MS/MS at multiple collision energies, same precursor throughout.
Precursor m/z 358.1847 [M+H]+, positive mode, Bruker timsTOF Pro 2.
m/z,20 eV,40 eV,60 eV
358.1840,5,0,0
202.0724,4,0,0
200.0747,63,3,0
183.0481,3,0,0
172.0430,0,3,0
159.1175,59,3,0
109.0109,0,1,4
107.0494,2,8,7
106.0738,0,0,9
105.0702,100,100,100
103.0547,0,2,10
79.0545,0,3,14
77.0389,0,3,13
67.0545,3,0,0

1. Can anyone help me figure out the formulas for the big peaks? 200.0747 C9H14NO2S+, 159.1175 C12H15+, 105.0702 C8H9+, 79.0545 C6H7+, 77.0389 C6H5+
2. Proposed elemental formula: C21H27NO2S
3. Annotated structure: CCS(=O)(=O)c1ccc(CNC(Cc2ccccc2C)C2CC2)cc1
